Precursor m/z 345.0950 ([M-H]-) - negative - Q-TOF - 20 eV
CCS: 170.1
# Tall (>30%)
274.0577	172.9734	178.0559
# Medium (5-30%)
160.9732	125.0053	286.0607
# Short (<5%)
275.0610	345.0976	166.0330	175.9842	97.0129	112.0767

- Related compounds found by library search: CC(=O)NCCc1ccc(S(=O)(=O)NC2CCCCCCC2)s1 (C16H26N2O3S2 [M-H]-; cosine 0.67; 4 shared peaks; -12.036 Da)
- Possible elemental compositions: C14H22N2O4S2 (+0.5 ppm), C19H16F2O4 (+1.8 ppm), C19H19FO3S (-4.7 ppm), C10H21F2N4O3PS (-5.0 ppm); 92 CHNOPSFCl formulas within 10 ppm
- Which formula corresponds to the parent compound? C14H22N2O4S2
- SMILES: CC(=O)NCCc1ccc(S(=O)(=O)N2CC(C)C(CO)C2)s1
